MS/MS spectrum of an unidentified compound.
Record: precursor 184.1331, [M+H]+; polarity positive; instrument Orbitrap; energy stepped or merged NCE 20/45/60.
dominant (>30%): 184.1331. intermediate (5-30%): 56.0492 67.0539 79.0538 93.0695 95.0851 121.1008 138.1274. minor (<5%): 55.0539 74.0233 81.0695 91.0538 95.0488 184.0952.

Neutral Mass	183.1259
Precursor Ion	C10H18NO2+
Fragments	138.1274 C9H16N+; 121.1008 C9H13+; 95.0851 C7H11+; 93.0695 C7H9+; 67.0539 C5H7+
Neutral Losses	CH2O2 (formic acid (or H2O + CO)) to 138.1274
Formula	C10H17NO2
Rdbe	3
Groups	carboxylic acid; secondary amine; piperidine
Smiles	O=C(O)C1CCC2CCCCC2N1
